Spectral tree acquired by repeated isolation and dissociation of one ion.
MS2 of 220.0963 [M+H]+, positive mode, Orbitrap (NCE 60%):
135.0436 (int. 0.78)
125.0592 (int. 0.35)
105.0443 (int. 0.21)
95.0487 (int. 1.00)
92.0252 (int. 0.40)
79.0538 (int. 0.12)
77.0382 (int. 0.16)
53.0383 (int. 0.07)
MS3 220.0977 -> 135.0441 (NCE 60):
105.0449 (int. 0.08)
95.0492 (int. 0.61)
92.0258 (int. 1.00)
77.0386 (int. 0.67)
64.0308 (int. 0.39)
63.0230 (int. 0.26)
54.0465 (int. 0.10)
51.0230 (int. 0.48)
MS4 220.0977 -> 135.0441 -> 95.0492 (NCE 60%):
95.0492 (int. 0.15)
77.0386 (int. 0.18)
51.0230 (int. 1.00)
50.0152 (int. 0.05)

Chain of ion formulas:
C12H14NO3+ -(C4H7NO)-> C8H7O2+ -(C2O)-> C6H7O+
1. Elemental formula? C12H13NO3
2. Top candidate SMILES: COc1ccc(C(=O)N2CCCC2=O)cc1
3. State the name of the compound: aniracetam
